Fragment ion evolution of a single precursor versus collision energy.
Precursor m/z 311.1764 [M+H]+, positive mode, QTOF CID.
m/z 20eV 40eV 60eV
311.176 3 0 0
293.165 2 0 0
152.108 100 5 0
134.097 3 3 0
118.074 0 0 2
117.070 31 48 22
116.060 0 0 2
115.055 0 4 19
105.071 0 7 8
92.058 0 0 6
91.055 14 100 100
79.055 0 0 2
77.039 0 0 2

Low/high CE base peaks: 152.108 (C9H14NO+) / 91.055 (C7H7+).
Fragments	152.108 C9H14NO+; 117.070 C9H9+; 115.055 C9H7+; 91.055 C7H7+
Formula	C19H22N2O2
Smiles	O=C(NC(CO)Cc1ccccc1)NC1Cc2ccccc2C1
